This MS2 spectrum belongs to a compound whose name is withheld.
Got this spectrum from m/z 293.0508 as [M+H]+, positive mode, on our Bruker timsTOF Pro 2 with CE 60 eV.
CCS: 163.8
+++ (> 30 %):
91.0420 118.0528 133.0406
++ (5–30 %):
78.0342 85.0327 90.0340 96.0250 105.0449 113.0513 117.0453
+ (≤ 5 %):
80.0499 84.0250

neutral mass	292.0430
formula	C12H9FN4O2S
smiles	O=S(=O)(Nc1ccc(F)cn1)c1c[nH]c2ncccc12
